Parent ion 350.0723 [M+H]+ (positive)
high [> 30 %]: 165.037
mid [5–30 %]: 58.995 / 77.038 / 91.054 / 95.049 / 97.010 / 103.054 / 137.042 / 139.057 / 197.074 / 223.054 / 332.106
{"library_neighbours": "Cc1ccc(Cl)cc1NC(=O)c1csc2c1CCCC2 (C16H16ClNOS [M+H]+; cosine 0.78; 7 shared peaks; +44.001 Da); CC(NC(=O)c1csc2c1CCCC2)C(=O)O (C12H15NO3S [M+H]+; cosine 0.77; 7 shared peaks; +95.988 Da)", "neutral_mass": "349.0652", "candidate_formulas": "C16H16ClN3O2S (-0.4 ppm), C15H18Cl2FNO3 (+0.7 ppm), C11H16ClF4N3OS (+3.3 ppm), C17H17ClNO3P (+4.5 ppm), C11H10F3N5O5 (+4.6 ppm); 50 CHNOPSFCl formulas within 5 ppm", "formula": "C16H16ClN3O2S", "fragments": "223.054 C10H11N2O2S+, 197.074 C9H13N2OS+, 165.037 C9H9OS+, 139.057 C8H11S+, 137.042 C8H9S+, 97.010 C5H5S+, 77.038 C6H5+", "groups": "amide; urea; benzene ring; thiophene; aryl chloride", "smiles": "O=C(NNC(=O)c1csc2c1CCCC2)Nc1cccc(Cl)c1", "instrument": "Orbitrap ID-X, MSn scans merged into one pseudo-MS2", "collision_energy": "stepped or merged NCE 15/20/40/60"}
